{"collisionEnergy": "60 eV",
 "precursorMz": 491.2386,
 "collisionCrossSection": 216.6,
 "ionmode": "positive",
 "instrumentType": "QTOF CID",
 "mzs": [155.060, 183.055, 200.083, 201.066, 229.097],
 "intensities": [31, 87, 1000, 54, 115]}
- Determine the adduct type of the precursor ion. [2M+H]+
- What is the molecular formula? C13H15N3O2
- State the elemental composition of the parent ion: C26H31N6O4+
- Top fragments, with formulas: 229.097 C13H13N2O2+, 201.066 C11H9N2O2+, 200.083 C11H10N3O+, 183.055 C11H7N2O+, 155.060 C10H7N2+
- SMILES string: CCOC(=O)c1ccn(-c2cccc(CN)c2)n1
